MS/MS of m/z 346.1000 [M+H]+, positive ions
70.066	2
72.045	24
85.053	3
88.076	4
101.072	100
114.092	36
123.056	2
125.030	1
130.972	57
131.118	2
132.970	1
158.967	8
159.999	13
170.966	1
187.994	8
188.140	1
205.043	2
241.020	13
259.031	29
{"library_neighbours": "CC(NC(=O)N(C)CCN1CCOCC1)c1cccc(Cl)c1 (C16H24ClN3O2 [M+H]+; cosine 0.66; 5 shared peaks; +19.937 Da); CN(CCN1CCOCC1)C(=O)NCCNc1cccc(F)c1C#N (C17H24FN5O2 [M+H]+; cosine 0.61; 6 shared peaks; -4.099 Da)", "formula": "C14H20ClN3O3S", "smiles": "C1CN(CCNC(=O)CNC(=O)Cc2ccc(Cl)s2)CCO1", "name": "2-[2-(5-chlorothiophen-2-yl)acetamido]-N-[2-(morpholin-4-yl)ethyl]acetamide", "instrument": "Bruker timsTOF Pro 2", "collision_energy": "40 eV"}
